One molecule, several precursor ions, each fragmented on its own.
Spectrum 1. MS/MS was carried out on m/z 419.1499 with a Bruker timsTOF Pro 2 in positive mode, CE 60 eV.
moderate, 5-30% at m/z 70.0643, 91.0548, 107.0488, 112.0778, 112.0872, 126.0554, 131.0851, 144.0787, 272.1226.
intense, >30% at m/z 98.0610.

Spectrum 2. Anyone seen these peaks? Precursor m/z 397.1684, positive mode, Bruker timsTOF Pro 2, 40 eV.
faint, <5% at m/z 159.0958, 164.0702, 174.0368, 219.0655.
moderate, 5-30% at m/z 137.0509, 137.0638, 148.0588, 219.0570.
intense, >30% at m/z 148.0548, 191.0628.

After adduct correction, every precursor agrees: 396.1607 from 419.1499 as [M+Na]+, 396.1611 from 397.1684 as [M+H]+.
Neutral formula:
C21H21FN4O3
Major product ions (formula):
from the [M+H]+ precursor, 219.0570 C11H8FN2O2+; 191.0628 C10H8FN2O+; 174.0368 C10H5FNO+; 137.0509 C7H6FN2+
Structure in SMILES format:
Cc1ccc(NC(=O)CN(C)C(=O)CCc2nc(-c3ccc(F)cc3)no2)cc1
